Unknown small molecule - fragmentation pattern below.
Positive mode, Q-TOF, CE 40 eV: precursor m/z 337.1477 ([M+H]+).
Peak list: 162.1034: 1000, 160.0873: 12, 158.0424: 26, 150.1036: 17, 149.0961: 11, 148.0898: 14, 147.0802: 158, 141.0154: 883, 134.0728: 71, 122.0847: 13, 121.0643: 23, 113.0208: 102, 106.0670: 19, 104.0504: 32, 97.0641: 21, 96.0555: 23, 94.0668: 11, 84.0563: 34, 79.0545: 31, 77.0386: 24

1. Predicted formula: C16H18F2N4O2
2. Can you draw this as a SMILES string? Cc1nnc(C2CC(O)C(CNC(=O)c3ccc(F)c(F)c3)C2)[nH]1
3. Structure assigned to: 3,4-difluoro-N-{[(1R,2R,4S)-2-hydroxy-4-(5-methyl-4H-1,2,4-triazol-3-yl)cyclopentyl]methyl}benzamide
